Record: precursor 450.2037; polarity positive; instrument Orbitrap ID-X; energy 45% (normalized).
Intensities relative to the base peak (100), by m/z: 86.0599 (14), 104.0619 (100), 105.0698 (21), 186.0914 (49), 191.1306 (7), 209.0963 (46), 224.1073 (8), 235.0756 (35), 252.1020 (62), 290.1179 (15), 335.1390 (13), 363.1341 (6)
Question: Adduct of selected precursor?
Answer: [M+H]+
Question: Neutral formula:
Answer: C25H27N3O5
Question: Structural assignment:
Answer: O=C1CCC(N2Cc3c(OCc4ccc(CN5CCOCC5)cc4)cccc3C2=O)C(=O)N1
Question: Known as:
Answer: Iberdomide
